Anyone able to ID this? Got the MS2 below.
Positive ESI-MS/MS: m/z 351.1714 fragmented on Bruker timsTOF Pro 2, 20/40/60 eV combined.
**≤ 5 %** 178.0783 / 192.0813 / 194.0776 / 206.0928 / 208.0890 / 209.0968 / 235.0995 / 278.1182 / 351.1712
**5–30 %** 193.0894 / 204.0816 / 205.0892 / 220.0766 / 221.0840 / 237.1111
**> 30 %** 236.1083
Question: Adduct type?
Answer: [M+H]+
Question: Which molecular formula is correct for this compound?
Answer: C21H22N2O3
Question: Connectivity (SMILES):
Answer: COc1ccc(-c2[nH]c3ccccc3c2CCC(=O)N2CCCO2)cc1
Question: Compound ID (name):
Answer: 3-[2-(4-methoxyphenyl)-1H-indol-3-yl]-1-(1,2-oxazolidin-2-yl)propan-1-one
